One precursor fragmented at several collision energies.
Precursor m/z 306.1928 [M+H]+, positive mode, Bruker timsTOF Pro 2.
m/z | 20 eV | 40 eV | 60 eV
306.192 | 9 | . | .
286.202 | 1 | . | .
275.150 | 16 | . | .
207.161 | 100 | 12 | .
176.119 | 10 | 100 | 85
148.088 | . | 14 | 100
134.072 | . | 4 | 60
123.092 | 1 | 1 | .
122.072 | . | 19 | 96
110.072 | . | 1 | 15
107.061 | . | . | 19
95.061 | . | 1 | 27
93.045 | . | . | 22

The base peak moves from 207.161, C11H19N4+, at the lowest energy to 148.088, C8H10N3+, at the highest.
Which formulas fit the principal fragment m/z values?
275.150 C14H19N4O2+, 207.161 C11H19N4+, 176.119 C10H14N3+, 148.088 C8H10N3+, 134.072 C7H8N3+, 122.072 C6H8N3+, 110.072 C5H8N3+, 107.061 C6H7N2+
Anyone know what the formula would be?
C15H23N5O2
Elucidated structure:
C1(N(C)C(=O)CC(=O)NC)CCCN(c2ccc(C)nn2)C1
